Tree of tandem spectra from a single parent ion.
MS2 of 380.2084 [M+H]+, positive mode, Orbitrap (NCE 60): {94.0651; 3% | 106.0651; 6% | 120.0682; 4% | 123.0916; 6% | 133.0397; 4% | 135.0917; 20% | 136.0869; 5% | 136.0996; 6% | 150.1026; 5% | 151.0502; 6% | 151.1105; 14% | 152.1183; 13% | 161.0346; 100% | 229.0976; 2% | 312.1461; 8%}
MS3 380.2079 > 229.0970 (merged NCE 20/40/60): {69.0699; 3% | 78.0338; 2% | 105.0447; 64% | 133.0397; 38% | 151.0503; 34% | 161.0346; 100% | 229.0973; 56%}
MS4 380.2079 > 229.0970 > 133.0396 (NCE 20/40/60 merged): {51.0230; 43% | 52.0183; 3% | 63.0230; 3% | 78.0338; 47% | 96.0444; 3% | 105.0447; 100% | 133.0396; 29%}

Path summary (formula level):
C21H26N5O2+ -(C8H13N3)-> C13H13N2O2+ -(C6H8O)-> C7H5N2O+
formula: C21H25N5O2
smiles: CN(C)c1cc(CNC(=O)c2ccc3c(c2)[nH]c(=O)n3C2CCCC2)ccn1
name: 1-cyclopentyl-N-{[2-(dimethylamino)pyridin-4-yl]methyl}-2-oxo-2,3-dihydro-1H-1,3-benzodiazole-5-carboxamide
